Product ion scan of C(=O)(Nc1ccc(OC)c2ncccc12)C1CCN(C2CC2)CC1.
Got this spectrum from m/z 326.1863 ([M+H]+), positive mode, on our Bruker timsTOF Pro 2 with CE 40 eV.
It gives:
96.081 13
109.076 29
122.096 32
124.113 47
134.097 21
152.107 100
173.071 37
175.087 20
